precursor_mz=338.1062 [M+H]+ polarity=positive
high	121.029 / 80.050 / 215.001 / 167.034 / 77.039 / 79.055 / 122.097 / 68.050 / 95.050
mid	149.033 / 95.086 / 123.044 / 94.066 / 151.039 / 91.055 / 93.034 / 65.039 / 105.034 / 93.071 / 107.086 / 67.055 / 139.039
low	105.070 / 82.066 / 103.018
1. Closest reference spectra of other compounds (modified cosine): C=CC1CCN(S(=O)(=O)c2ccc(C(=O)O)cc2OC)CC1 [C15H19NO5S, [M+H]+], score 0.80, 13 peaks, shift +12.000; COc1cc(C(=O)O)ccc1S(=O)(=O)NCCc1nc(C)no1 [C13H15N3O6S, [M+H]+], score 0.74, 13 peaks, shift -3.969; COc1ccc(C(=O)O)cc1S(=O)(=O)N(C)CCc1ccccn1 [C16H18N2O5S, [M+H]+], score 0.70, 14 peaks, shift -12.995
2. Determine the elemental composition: C16H19NO5S
3. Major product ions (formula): 215.001 C8H7O5S+; 122.097 C8H12N+; 121.029 C7H5O2+; 95.050 C6H7O+; 80.050 C5H6N+; 79.055 C6H7+; 77.039 C6H5+; 68.050 C4H6N+
4. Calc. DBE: 8
5. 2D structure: COc1ccc(C(=O)O)cc1S(=O)(=O)N1CC2CC=CCC2C1
6. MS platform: Bruker timsTOF Pro 2
7. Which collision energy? 40 eV
8. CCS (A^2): 174.9
